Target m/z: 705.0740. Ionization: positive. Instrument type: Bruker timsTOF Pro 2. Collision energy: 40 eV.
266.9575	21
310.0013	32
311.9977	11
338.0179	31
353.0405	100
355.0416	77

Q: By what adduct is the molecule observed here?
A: [2M+H]+
Q: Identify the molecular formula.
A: C14H14BrFN4O
Q: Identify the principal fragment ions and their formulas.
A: 353.0405 C14H15BrFN4O+
